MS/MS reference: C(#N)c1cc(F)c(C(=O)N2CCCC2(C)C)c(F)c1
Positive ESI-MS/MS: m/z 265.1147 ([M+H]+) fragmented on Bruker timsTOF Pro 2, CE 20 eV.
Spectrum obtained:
over 30%:
166.0106, 183.0376, 265.1158
5 to 30%:
83.0860, 195.0376
CCS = 156.6
